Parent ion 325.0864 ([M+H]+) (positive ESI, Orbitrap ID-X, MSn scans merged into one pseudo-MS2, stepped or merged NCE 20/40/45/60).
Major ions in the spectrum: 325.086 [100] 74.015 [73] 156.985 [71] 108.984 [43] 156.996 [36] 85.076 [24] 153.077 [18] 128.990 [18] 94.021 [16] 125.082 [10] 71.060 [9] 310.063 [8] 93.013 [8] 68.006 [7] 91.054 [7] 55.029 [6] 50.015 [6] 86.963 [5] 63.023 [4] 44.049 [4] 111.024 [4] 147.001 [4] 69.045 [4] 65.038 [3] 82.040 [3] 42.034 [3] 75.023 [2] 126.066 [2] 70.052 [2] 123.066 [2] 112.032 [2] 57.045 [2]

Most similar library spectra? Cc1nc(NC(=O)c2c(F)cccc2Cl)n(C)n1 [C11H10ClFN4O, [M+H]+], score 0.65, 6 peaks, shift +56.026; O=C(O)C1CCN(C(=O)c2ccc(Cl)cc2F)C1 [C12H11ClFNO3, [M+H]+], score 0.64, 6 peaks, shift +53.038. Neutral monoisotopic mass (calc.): 324.0789. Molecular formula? C14H14ClFN4O2. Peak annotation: 310.063 C13H12ClFN4O2+; 156.985 C7H3ClFO+; 153.077 C6H9N4O+; 128.990 C6H3ClF+; 125.082 C5H9N4+; 108.984 C6H2Cl+; 94.021 C6H3F+; 93.013 C6H2F+. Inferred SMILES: COc1ncc(NC(=O)c2ccc(F)cc2Cl)c(N(C)C)n1.
